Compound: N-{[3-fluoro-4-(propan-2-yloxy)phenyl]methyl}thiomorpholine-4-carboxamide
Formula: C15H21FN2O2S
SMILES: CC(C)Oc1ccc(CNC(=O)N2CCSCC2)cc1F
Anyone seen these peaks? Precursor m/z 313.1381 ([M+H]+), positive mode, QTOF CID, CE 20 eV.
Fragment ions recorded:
76.0213 3 C2H6NS+
104.0529 100 C4H10NS+
125.0399 50 C7H6FO+
130.0324 51 C5H8NOS+
132.0289 3
151.0316 2
159.0590 20 C6H11N2OS+
167.0873 7 C10H12FO+
168.0574 3
313.1376 3 C15H22FN2O2S+
CCS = 179.1
